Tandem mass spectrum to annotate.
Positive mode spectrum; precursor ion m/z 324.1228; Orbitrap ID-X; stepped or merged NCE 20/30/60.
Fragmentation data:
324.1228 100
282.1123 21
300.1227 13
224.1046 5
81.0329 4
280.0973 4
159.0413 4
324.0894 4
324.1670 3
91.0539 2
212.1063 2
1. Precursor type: [M+H]+
2. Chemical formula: C19H17NO4
3. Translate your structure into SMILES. O=c1cc(O)c2c(=O)n(-c3ccccc3)c3c(c2o1)CCCCC3
